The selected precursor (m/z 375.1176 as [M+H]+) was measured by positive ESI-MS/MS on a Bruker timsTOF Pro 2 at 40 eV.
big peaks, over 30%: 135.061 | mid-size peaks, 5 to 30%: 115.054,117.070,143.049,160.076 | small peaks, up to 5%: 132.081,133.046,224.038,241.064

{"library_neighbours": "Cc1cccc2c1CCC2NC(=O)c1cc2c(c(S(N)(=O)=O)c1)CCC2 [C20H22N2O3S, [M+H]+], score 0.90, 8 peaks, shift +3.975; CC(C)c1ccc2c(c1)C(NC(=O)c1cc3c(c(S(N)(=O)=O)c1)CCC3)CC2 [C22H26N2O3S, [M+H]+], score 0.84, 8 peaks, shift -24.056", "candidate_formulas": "C11H21ClF2N6O2S (0.0 ppm), C13H27ClN2O4S2 (+0.7 ppm), C19H19FN2O3S (+0.8 ppm), C16H18ClF3N4O (-4.8 ppm), C12H16F2N8O2S (+4.9 ppm); 135 CHNOPSFCl formulas within 10 ppm", "formula": "C19H19FN2O3S", "name": "N-(5-fluoro-2,3-dihydro-1H-inden-1-yl)-7-sulfamoyl-2,3-dihydro-1H-indene-5-carboxamide", "smiles": "NS(=O)(=O)c1cc(C(=O)NC2CCc3cc(F)ccc32)cc2c1CCC2"}
